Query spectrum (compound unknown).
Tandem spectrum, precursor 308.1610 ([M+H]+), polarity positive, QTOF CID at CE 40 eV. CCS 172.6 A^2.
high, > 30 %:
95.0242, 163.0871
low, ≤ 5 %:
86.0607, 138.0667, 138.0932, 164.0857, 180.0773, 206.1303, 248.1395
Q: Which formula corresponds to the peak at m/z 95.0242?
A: C4H3N2O+
Q: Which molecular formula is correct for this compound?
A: C15H21N3O4
Q: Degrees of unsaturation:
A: 7
Q: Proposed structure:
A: O=C(O)CC1COCCN1C(=O)c1ccn(C2CCCC2)n1
